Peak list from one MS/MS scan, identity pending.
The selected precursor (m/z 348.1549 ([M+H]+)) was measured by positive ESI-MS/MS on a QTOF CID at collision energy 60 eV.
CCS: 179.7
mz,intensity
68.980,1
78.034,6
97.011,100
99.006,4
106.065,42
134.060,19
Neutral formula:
C18H22FN3OS
What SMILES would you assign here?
O=C(CCc1ccccn1)NCC1CC(F)CN1Cc1cccs1
